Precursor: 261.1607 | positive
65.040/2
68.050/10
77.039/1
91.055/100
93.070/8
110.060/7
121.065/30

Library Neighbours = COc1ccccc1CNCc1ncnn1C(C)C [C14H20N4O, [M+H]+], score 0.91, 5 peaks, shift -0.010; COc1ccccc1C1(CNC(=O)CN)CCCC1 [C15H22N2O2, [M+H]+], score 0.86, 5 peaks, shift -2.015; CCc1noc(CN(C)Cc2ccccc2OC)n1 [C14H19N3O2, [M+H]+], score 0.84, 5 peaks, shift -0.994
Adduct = [M+H]+
Neutral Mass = 260.1525
Candidate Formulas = C8H20N8S (+1.0 ppm), C14H25ClO2 (-3.4 ppm), C15H20N2O2 (+3.6 ppm), C8H17FN8O (+9.6 ppm); 9 CHNOPSFCl formulas within 10 ppm
Formula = C15H20N2O2
Fragments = 121.065 C8H9O+, 110.060 C6H8NO+, 93.070 C7H9+, 91.055 C7H7+, 68.050 C4H6N+
Diagnostic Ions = 91.055 = benzyl/tropylium
Smiles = COc1ccccc1CN(C)Cc1c(C)noc1C
Instrument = Bruker timsTOF Pro 2
Collision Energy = 40 eV
